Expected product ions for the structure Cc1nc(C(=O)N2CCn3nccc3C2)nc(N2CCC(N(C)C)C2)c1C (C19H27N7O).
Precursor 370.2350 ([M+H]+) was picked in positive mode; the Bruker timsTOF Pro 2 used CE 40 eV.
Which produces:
|mz|Rel. Int.|
|-----|-----|
|70.0652|116|
|134.0716|133|
|148.0876|125|
|157.0762|139|
|174.1033|971|
|176.1171|264|
|191.1291|211|
|203.1296|121|
|204.1375|927|
|219.1610|350|
|285.1459|319|
|297.1462|397|
|299.1612|460|
|325.1770|1000|
|342.2037|369|
|370.2346|490|
